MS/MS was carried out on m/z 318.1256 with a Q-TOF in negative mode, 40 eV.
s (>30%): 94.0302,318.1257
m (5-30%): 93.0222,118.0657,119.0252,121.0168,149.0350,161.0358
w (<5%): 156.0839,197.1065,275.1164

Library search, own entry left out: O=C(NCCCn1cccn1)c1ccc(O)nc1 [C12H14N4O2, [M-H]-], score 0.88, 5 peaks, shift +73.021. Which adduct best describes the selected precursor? [M-H]-. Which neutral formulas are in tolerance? C19H17N3O2 (+2.5 ppm), C18H22ClNO2 (-3.2 ppm), C9H24ClFN5O2P (-3.6 ppm), C11H21F4N3OS (-4.0 ppm); 42 CHNOPSFCl formulas within 10 ppm. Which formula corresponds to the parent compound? C19H17N3O2. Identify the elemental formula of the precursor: C19H16N3O2-. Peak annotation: 149.0350 C7H5N2O2-, 94.0302 C5H4NO-, 93.0222 C5H3NO-. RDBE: 13. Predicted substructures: amide; benzene ring; pyridine. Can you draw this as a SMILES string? O=C(c1ccc(O)nc1)N1CCn2cccc2C1c1ccccc1.
